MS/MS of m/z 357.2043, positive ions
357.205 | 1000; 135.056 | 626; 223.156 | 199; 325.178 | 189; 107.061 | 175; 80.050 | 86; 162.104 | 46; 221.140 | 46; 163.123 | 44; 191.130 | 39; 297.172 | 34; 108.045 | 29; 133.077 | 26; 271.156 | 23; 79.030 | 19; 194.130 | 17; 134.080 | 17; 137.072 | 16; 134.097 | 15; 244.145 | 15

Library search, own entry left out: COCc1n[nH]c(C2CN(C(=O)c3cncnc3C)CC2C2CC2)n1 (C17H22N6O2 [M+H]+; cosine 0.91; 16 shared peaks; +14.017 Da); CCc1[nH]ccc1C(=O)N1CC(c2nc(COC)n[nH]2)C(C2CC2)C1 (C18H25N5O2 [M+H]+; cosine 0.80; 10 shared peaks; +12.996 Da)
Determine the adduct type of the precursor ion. [M+H]+
Enter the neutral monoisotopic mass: 356.1961
What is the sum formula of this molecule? C18H24N6O2
Formula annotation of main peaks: 325.178 C17H21N6O+; 223.156 C11H19N4O+; 135.056 C7H7N2O+
From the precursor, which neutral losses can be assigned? CH4O (methanol) to 325.178
Propose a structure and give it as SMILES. CCc1ncncc1C(=O)N1CC(c2nc(COC)n[nH]2)C(C2CC2)C1
What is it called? 5-[(3R,4R)-3-cyclopropyl-4-[3-(methoxymethyl)-1H-1,2,4-triazol-5-yl]pyrrolidine-1-carbonyl]-4-ethylpyrimidine
Which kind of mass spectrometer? Bruker timsTOF Pro 2
Collision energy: stepped 20/40/60 eV
CCS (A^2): 184.3
